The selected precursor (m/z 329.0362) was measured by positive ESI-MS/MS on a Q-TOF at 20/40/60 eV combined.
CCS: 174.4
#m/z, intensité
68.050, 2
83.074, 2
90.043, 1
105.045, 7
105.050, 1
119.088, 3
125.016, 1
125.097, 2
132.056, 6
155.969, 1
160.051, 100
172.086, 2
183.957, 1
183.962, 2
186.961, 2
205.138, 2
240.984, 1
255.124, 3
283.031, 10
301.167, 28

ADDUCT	[M+H]+
FORMULA	C13H13ClN2O4S
NAME	1-(4-chloro-2-cyanobenzenesulfonyl)-3,3-dimethylazetidine-2-carboxylic acid
SMILES	c1c(Cl)ccc(S(=O)(=O)N2CC(C)(C)C2C(=O)O)c1C#N
